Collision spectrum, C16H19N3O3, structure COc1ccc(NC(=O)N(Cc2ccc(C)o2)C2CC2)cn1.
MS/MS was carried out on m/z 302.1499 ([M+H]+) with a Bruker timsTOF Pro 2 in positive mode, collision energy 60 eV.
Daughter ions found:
76.0186:9 80.0374:19 91.0295:26 95.0494:12 108.0323:74 119.0244:80 136.0272:100 151.0508:45
